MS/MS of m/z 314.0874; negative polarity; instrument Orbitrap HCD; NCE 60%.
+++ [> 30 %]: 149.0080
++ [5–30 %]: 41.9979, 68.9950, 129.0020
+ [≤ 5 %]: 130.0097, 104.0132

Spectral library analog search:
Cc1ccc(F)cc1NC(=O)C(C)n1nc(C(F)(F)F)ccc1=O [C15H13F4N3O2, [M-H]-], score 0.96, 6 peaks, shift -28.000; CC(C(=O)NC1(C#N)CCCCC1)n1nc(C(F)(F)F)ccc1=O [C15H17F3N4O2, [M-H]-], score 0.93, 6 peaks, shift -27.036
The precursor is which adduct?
[M-H]-
What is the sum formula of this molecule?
C12H12F3N5O2
Which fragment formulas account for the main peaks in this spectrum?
41.9979 CNO-
Predicted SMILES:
CC(C(=O)Nc1cnn(C)c1)n1nc(C(F)(F)F)ccc1=O
